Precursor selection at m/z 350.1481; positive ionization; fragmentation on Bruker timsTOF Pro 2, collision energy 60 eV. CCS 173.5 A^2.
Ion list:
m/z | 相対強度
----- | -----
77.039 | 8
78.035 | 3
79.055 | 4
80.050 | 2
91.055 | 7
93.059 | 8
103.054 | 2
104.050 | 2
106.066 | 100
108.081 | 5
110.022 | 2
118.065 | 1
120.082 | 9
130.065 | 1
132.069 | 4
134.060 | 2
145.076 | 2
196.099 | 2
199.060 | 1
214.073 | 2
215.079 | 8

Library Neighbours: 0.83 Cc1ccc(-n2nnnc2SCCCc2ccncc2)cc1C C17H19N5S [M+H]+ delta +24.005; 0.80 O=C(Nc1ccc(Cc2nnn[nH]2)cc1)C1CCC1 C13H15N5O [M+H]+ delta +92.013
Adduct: [M+H]+
Formula: C18H18F3N3O
Precursor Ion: C18H19F3N3O+
Groups: amide; tertiary amine; benzene ring; pyridine; trifluoromethyl
Smiles: O=C(CCc1ccncc1)Nc1cccc2c1CN(CC(F)(F)F)C2
Name: 3-(pyridin-4-yl)-N-[2-(2,2,2-trifluoroethyl)-2,3-dihydro-1H-isoindol-4-yl]propanamide
